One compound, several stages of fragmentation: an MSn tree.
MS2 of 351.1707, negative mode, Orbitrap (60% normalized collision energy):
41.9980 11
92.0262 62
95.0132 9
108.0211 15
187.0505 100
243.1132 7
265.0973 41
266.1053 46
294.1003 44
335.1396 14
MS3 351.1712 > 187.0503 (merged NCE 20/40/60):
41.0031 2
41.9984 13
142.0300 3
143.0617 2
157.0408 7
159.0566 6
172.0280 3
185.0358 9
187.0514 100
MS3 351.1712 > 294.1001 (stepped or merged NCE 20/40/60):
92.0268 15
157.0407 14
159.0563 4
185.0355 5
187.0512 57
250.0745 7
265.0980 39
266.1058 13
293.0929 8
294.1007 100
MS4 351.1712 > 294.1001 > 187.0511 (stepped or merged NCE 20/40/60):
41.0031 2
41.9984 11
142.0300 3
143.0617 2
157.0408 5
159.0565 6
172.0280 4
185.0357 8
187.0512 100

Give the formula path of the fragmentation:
C21H23N2O3- -(C11H16O)-> C10H7N2O2-
C21H23N2O3- -(C4H9)-> C17H14N2O3- -(C7H7O)-> C10H7N2O2-
{"adduct": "[M-H]-", "formula": "C21H24N2O3", "smiles": "COc1cccc(C(=O)Nc2ccc3c(c2)CCC(=O)N3CC(C)C)c1"}
